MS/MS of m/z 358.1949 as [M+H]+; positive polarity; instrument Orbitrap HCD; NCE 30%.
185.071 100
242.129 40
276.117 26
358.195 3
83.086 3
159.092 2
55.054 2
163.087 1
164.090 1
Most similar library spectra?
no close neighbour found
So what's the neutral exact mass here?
357.1875
Possible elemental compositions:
C20H27N3OS (+0.4 ppm), C18H29FNO3P (+2.0 ppm), C18H32NO2PS (-4.2 ppm), C25H24FN (-4.6 ppm), C11H27N5O8 (+4.6 ppm); 25 CHNOPSFCl formulas within 5 ppm
Elemental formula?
C20H27N3OS
Annotated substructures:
amide; thioether; benzene ring; pyrazole
Molecular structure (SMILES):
Cc1cc(C(=O)NCCCSC2CCCCC2)n(-c2ccccc2)n1
What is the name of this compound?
N-[3-(CYCLOHEXYLSULFANYL)PROPYL]-3-METHYL-1-PHENYL-1H-PYRAZOLE-5-CARBOXAMIDE
